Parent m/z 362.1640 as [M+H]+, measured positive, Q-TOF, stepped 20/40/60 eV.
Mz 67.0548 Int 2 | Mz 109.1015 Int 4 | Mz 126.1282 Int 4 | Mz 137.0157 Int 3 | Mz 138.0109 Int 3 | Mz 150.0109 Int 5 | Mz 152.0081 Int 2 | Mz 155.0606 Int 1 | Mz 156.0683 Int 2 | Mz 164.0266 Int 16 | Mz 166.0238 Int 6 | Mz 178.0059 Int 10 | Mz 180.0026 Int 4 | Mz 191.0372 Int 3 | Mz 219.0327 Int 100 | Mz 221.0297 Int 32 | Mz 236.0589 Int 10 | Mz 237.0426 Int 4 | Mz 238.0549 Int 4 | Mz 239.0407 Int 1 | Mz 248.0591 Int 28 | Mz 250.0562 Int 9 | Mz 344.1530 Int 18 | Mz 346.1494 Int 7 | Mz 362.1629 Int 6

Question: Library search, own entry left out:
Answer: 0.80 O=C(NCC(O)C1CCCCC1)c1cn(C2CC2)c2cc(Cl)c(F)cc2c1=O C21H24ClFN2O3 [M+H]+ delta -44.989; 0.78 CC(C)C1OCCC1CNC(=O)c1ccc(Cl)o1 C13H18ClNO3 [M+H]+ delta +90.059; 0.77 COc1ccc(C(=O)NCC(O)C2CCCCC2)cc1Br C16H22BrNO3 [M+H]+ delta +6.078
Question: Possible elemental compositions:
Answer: C19H24ClN3O2 (+2.8 ppm), C15H22F3N5S (+5.3 ppm), C16H28ClN3O2S (-6.5 ppm); 68 CHNOPSFCl formulas within 10 ppm
Question: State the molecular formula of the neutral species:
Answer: C19H24ClN3O2
Question: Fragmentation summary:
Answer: 344.1530 C19H23ClN3O+; 248.0591 C12H11ClN3O+; 236.0589 C11H11ClN3O+; 219.0327 C11H8ClN2O+; 126.1282 C8H16N+; 109.1015 C8H13+
Question: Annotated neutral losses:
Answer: H2O (water) to 344.1530
Question: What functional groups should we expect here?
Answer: amide, alcohol, benzene ring, piperidine, imidazole, aryl chloride
Question: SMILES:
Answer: CCCC1(O)CCN(C(=O)c2nc(-c3cccc(Cl)c3)[nH]c2C)CC1
